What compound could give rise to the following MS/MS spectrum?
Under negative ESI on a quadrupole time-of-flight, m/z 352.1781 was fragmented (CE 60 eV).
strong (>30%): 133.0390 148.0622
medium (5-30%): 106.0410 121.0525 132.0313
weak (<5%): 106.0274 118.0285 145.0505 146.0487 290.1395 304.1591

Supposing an [M+HCOO]- ion, M works out to 352.1781 - 44.9982 = 307.1799 Da.
Within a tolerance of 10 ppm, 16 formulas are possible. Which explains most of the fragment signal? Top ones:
C18H21N5 +0.7 ppm, 100%
C14H26FNO5 +1.3 ppm, 91%
C15H22FN5O -3.1 ppm, 100%
C17H25NO4 +5.0 ppm, 97%
Parsimony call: C18H21N5 (+0.7 ppm, RDBE 11) beats C15H22FN5O, which covers the fragments equally but needs more heteroatom kinds.
Annotated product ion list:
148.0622 C6H6N5-, loss of C13H16O2
146.0487 C6H4N5-, loss of C13H18O2
132.0313 C5H2N5-, loss of C14H20O2
121.0525 C5H5N4-, loss of C14H17NO2
Pieces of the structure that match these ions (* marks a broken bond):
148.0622 *Nc1ncnc2nn(C)cc12
146.0487 *Nc1ncnc2nn(C)cc12
132.0313 *Nc1ncnc2nn(*)cc12
121.0525 *c1ncnc2nn(*)cc12
Structure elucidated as Cn1cc2c(NC3CCCC(c4ccccc4)C3)ncnc2n1; its formula is C18H21N5.
